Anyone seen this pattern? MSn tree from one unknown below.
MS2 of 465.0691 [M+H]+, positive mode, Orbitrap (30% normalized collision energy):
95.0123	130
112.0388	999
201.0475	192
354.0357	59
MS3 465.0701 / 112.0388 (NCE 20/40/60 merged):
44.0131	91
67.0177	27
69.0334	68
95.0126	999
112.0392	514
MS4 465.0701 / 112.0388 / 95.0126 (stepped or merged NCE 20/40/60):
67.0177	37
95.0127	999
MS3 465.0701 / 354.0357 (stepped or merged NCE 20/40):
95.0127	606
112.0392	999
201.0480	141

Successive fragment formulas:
C22H17N4O4S2+, minus C17H11N3O2S2 gives C5H6NO2+, minus H3N gives C5H3O2+
C22H17N4O4S2+, minus C5H5NO2 gives C17H12N3O2S2+
1. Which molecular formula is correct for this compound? C22H16N4O4S2
2. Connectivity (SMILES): O=C(NC(=S)Nc1cccc2c(NC(=S)NC(=O)c3ccco3)cccc12)c1ccco1
